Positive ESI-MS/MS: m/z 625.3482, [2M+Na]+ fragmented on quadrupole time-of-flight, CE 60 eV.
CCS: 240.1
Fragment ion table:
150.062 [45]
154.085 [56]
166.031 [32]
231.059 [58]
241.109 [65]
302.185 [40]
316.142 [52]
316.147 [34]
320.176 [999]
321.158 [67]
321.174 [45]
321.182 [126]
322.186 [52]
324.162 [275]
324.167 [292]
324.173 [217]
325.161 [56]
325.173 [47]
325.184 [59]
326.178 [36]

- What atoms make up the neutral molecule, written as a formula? C17H23N3O2
- Give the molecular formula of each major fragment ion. 154.085 C8H12NO2+
- What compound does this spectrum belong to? 5-(1,3-dimethyl-2,3,4,5-tetrahydro-1H-1,4-benzodiazepine-4-carbonyl)piperidin-2-one
- Deduced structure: CC1CN(C)c2ccccc2CN1C(=O)C1CCC(=O)NC1
